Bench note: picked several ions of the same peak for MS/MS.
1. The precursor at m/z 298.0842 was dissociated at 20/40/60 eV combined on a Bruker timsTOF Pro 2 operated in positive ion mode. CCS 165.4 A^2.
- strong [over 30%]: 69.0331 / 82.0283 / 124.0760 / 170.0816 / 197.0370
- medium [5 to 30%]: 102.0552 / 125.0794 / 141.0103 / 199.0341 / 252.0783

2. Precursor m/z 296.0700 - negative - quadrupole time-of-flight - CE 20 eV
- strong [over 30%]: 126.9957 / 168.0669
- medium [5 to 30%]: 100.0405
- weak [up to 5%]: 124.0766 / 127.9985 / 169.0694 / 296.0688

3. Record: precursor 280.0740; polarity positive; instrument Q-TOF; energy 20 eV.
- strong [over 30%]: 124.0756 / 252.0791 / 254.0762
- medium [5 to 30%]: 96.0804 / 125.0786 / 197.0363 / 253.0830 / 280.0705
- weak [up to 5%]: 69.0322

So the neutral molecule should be 297.0769 from 298.0842 as [M+H]+, 297.0773 from 296.0700 as [M-H]-, 297.0773 from 280.0740 as [M+H-H2O]+.
- Candidate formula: C14H16ClNO4
- For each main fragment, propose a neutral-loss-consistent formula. from the [M+H-H2O]+ precursor, 252.0791 C13H15ClNO2+; 197.0363 C10H10ClO2+; 124.0756 C7H10NO+; 96.0804 C6H10N+; 69.0322 C4H5O+
- Enter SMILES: O=C(CCCOc1ccccc1Cl)NC1(C(=O)O)CC1
